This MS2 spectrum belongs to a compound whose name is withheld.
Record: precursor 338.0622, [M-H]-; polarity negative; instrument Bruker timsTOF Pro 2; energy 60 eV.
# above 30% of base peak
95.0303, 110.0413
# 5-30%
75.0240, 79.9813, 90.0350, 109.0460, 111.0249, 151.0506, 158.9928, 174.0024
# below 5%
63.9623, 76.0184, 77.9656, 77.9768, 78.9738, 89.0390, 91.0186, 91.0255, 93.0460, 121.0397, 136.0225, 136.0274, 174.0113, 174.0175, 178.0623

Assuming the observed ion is [M-H]-, M is 338.0622 + 1.0073 = 339.0695 Da.
Elemental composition C14H14FN3O4S (+1.7 ppm, RDBE 9), picked from 92 formulas within 10 ppm.
Here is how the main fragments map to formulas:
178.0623 C8H8N3O2-, loss of C6H5FO2S
174.0024 C9H4NOS-, loss of C5H9FN2O3
158.9928 C6H4FO2S-, loss of C8H9N3O2
151.0506 C7H7N2O2-, loss of C7H6FNO2S
95.0303 C6H4F-, loss of C8H9N3O4S
90.0350 C6H4N-, loss of C8H9FN2O4S
79.9813 H2NO2S-, loss of C14H11FN2O2
77.9656 NO2S-, loss of C14H13FN2O2
75.0240 C6H3-, loss of C8H10FN3O4S
This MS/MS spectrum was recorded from COC(=O)c1cc(C2CN(S(=O)(=O)c3cccc(F)c3)C2)n[nH]1, which has the formula C14H14FN3O4S.
